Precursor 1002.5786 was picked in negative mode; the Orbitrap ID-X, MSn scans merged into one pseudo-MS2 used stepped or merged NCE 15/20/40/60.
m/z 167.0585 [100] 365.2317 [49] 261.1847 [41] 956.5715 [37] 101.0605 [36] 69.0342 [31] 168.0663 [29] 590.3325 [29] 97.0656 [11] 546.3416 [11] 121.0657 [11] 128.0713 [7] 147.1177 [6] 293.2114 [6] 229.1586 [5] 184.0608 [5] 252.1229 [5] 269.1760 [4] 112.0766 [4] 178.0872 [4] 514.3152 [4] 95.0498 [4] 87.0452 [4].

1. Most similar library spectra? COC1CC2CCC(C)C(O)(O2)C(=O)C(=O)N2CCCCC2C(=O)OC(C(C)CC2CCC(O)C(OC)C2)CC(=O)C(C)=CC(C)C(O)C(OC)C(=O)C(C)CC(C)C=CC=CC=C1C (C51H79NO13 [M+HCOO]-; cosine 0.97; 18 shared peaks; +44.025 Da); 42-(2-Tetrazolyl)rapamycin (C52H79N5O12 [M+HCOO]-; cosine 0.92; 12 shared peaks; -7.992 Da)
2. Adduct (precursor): [M+HCOO]-
3. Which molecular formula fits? C53H83NO14
4. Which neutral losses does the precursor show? CH2O2 (formic acid from the adduct) to 956.5715
5. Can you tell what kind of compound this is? Phenylpropanoids and polyketides / Macrolide lactams
6. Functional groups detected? lactone, lactam, ketone, alcohol, methoxy, piperidine
7. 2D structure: COC1CC2CCC(C)C(O)(O2)C(=O)C(=O)N2CCCCC2C(=O)OC(C(C)CC2CCC(OCCO)C(OC)C2)CC(=O)C(C)C=C(C)C(O)C(OC)C(=O)C(C)CC(C)C=CC=CC=C1C
8. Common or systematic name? 001, RAD
